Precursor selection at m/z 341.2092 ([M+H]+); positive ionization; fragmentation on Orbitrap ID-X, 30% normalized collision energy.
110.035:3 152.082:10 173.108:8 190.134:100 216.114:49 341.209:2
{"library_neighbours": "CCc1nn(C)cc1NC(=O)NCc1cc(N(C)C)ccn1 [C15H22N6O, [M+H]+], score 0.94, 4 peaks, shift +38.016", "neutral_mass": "340.2012", "candidate_formulas": "C15H25FN6O2 (-1.1 ppm), C18H24N6O (+2.2 ppm), C23H26F2 (+4.9 ppm); 17 CHNOPSFCl formulas within 5 ppm", "formula": "C18H24N6O", "precursor_ion": "C18H25N6O+", "rdbe": "10", "smiles": "CC(C)n1cc(NC(=O)N2Cc3ncccc3N3CCCC3C2)cn1"}
